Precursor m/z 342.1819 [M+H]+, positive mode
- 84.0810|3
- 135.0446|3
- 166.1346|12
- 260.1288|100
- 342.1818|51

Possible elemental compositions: C19H23N3O3 (+2.0 ppm), C12H28FN5OS2 (+7.9 ppm), C16H24F5NO (-9.3 ppm); 42 CHNOPSFCl formulas within 10 ppm. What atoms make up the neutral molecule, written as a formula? C19H23N3O3. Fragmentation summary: 260.1288 C15H18NO3+; 166.1346 C9H16N3+. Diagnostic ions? 135.0446 = methylenedioxybenzyl or methoxybenzoyl. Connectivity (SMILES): Cc1cnn(CC2CCCN2C(=O)CCc2ccc3c(c2)OCO3)c1. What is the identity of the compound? 3-(1,3-dioxaindan-5-yl)-1-{2-[(4-methyl-1H-pyrazol-1-yl)methyl]pyrrolidin-1-yl}propan-1-one. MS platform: Bruker timsTOF Pro 2. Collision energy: 20 eV. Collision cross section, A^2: 176.1.
